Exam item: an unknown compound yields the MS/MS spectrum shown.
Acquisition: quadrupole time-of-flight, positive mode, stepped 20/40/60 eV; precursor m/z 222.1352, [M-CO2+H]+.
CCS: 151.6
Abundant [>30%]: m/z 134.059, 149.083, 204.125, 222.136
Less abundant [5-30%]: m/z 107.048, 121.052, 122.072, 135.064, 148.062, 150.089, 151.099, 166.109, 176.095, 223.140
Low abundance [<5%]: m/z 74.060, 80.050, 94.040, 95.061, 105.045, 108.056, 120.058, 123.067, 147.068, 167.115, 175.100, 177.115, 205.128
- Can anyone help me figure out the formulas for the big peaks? 204.125 C10H14N5+, 176.095 C8H10N5+, 166.109 C7H12N5+, 151.099 C7H11N4+, 149.083 C7H9N4+, 148.062 C6H6N5+, 147.068 C7H7N4+, 121.052 C5H5N4+
- Which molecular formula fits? C11H15N5O3
- Which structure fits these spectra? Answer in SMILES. CCc1nn(C)c2[nH]nc(NC(=O)C(C)C(=O)O)c12
